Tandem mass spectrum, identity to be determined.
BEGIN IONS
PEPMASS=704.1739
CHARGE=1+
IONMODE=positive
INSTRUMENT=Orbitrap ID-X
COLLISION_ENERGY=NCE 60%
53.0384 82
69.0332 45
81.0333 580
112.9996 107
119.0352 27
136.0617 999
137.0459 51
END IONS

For [M+H]+ the neutral molecule weighs 704.1739 - 1.0073 = 703.1666.
Accurate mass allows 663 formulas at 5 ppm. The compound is C25H34N7O13PS (-1.0 ppm, 13 rings plus double bonds).
Working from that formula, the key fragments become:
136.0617 C5H6N5+, loss of C20H29N2O13PS; protonated adenine
81.0333 C5H5O+, loss of C20H30N7O12PS
69.0332 C4H5O+, loss of C21H30N7O12PS
53.0384 C4H5+, loss of C21H30N7O13PS
Candidate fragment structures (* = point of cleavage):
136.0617 *n1cnc2c(N)ncnc21
The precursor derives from Inarigivir soproxil (C25H34N7O13PS), SMILES COC1C(OP(=O)(OCC2OC(n3cnc4c(N)ncnc43)CC2O)SCOC(=O)OC(C)C)C(CO)OC1n1ccc(=O)[nH]c1=O.
Stereochemistry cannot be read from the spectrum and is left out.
